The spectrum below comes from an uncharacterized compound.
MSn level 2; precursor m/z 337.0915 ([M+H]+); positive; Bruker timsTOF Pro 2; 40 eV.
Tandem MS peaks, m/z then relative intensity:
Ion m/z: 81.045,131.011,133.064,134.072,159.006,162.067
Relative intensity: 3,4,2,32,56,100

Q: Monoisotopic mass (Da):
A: 336.0834
Q: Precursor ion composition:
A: C15H12F3N4O2+
Q: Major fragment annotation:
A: 159.006 C7H2F3O+; 131.011 C6H2F3+; 81.045 C4H5N2+
Q: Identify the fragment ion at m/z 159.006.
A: C7H2F3O+
Q: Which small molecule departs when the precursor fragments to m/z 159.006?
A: C8H10N4O
Q: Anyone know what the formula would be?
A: C15H11F3N4O2
Q: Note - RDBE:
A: 11
Q: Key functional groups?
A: amide; benzene ring; furan; aryl fluoride
Q: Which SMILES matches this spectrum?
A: O=C(NCCc1nnc(-c2ccco2)[nH]1)c1c(F)ccc(F)c1F
Q: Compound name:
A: 2,3,6-trifluoro-N-{2-[5-(furan-2-yl)-4H-1,2,4-triazol-3-yl]ethyl}benzamide
